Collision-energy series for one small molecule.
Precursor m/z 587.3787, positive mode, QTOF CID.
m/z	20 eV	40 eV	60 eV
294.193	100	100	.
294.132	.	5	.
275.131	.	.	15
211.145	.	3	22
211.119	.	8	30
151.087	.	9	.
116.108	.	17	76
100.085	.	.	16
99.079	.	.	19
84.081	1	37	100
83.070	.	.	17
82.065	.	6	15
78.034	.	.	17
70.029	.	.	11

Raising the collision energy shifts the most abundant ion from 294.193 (C14H24N5O2+) to 84.081 (C5H10N+).
ADDUCT: [2M+H]+
FORMULA: C14H23N5O2
SMILES: CC(NC(=O)c1cn(C2CCNCC2)nn1)C1CCCO1
